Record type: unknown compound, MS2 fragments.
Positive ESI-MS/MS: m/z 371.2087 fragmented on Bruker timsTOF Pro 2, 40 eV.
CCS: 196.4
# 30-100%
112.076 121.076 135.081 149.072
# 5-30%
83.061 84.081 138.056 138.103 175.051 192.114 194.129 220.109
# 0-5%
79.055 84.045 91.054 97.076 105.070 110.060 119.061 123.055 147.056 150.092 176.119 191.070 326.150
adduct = [M+H]+
precursor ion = C20H27N4O3+
formula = C20H26N4O3
rdbe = 10
groups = amide, lactam, methoxy, benzene ring, imidazole
smiles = C(C)N1C(=O)CC(C(=O)NCc2cc(C)cc(OC)c2)C1c1nccn1C
